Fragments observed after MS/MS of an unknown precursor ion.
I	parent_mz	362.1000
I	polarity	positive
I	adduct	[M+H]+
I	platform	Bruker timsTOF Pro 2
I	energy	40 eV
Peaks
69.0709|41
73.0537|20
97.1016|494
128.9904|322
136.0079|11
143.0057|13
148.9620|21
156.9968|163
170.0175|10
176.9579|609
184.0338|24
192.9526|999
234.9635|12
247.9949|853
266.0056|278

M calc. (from [M+H]+): 362.1000 - 1.0073 = 361.0927 Da
Formula: C16H21ClFNO3S, +3.5 ppm, RDBE 6 (one of 106 candidates at 10 ppm).
Top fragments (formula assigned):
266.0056 C9H10ClFNO3S+, loss of C7H12
247.9949 C9H8ClFNO2S+, loss of C7H14O
192.9526 C6H3ClFO2S+, loss of C10H19NO
176.9579 C6H3ClFOS+, loss of C10H19NO2
156.9968 C6H5O3S+, loss of C10H17ClFN
128.9904 C6H3ClF+, loss of C10H19NO3S
97.1016 C7H13+, loss of C9H9ClFNO3S
69.0709 C5H9+, loss of C11H13ClFNO3S
Fragment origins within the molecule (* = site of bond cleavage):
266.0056 *N(C)C(=O)CS(=O)(=O)c1ccc(F)c(Cl)c1
192.9526 *S(=O)(=O)c1ccc(F)c(Cl)c1
128.9904 *c1ccc(F)c(Cl)c1
97.1016 *C1CCCCC1C
Assigned: 2-(3-chloro-4-fluorobenzenesulfonyl)-N-methyl-N-(2-methylcyclohexyl)acetamide / C16H21ClFNO3S / CC1CCCCC1N(C)C(=O)CS(=O)(=O)c1ccc(F)c(Cl)c1
